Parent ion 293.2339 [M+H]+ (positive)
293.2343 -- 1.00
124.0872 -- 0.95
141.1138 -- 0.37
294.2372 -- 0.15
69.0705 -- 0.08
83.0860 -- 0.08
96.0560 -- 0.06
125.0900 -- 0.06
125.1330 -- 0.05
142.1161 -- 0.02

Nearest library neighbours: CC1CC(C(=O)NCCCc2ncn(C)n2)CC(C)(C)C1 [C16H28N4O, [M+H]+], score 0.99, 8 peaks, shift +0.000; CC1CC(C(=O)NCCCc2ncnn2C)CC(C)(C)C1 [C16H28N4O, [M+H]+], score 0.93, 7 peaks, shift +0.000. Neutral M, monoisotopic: 292.2263. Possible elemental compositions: C16H28N4O (+1.1 ppm), C14H33N2O2P (-4.6 ppm), C9H25FN10 (+6.3 ppm); 6 CHNOPSFCl formulas within 10 ppm. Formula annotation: C16H28N4O. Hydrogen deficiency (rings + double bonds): 5. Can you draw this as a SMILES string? O=C(NCCCc1n[nH]c(C)n1)C1CCC(C(C)C)CC1. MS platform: Bruker timsTOF Pro 2. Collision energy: stepped 20/40/60 eV. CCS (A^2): 181.7.
